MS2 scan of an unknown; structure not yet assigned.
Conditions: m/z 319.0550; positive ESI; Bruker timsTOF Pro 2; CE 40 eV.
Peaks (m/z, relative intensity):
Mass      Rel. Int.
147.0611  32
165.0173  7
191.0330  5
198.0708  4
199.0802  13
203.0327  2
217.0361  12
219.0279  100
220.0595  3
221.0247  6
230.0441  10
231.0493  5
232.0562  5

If [M+H-NH3]+ is correct, the neutral compound is 319.0550 + 16.0193 = 335.0743 Da.
Taking C15H14FN3O3S from the 87 candidates at 10 ppm (+0.8 ppm error, RDBE 10).
The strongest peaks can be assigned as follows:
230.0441 C13H9FNS+, loss of C2H3NO3
219.0279 C12H8FOS+, loss of C3H4N2O2
217.0361 C12H8FNS+, loss of C3H4NO3
191.0330 C11H8FS+, loss of C4H4N2O3
Fragment-to-structure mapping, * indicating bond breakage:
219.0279 *C(=O)c1cc(C)c(-c2ccc(F)cc2)s1
191.0330 *c1cc(C)c(-c2ccc(F)cc2)s1
Our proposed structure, Cc1cc(C(=O)NC(C(N)=O)C(N)=O)sc1-c1ccc(F)cc1, matches the formula C15H14FN3O3S.
